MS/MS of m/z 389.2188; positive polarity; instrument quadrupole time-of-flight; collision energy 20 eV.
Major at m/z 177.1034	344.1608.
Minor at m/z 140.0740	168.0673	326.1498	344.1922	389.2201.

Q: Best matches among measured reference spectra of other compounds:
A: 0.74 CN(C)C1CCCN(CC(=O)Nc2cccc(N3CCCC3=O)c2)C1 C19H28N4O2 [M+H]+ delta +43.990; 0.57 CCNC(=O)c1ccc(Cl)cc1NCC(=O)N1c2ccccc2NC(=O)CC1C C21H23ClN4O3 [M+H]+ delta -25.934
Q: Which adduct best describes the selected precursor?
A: [M+NH4]+
Q: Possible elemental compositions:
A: C20H25N3O4 (+1.3 ppm), C23H24F3N (-3.0 ppm), C13H30N3O7P (+7.6 ppm); 61 CHNOPSFCl formulas within 10 ppm
Q: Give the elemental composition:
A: C20H25N3O4
Q: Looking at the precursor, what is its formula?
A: C20H29N4O4+
Q: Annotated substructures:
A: carboxylic acid; amide; benzene ring; piperidine
Q: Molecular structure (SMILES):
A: CC(C)c1ccc(-c2noc(CCC(=O)N3CCCCC3C(=O)O)n2)cc1
Q: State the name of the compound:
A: 1-(3-{3-[4-(propan-2-yl)phenyl]-1,2,4-oxadiazol-5-yl}propanoyl)piperidine-2-carboxylic acid
